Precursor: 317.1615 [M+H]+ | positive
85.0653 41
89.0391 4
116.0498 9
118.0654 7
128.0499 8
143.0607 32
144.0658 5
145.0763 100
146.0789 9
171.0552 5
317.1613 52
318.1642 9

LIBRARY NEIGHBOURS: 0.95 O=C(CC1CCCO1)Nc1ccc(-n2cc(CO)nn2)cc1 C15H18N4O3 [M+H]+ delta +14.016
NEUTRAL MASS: 316.1535
FORMULA: C16H20N4O3
PRECURSOR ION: C16H21N4O3+
GROUPS: amide, alcohol, benzene ring
SMILES: O=C(CC1CCCCO1)Nc1ccc(-n2cc(CO)nn2)cc1
INSTRUMENT: Bruker timsTOF Pro 2
COLLISION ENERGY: stepped 20/40/60 eV
CCS: 186.3
